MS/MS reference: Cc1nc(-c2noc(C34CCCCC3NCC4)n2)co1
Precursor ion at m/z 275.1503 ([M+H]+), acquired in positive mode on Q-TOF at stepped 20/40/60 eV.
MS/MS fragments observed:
  m=67.054 h=44
  m=77.039 h=27
  m=79.054 h=58
  m=80.051 h=31
  m=81.070 h=37
  m=82.065 h=58
  m=91.055 h=23
  m=93.070 h=23
  m=95.086 h=155
  m=122.097 h=80
  m=124.051 h=46
  m=124.112 h=1000
  m=152.107 h=26
  m=233.141 h=38
  m=275.151 h=743
CCS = 166.9
